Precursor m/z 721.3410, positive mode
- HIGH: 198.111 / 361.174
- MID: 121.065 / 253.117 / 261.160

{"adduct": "[2M+H]+", "neutral_mass": "360.1661", "formula": "C17H23F3N2O3", "smiles": "COc1ccc(CNC(=O)NC2CCCC(OCC(F)(F)F)C2)cc1", "instrument": "Bruker timsTOF Pro 2", "collision_energy": "40 eV", "ccs": "266.2"}
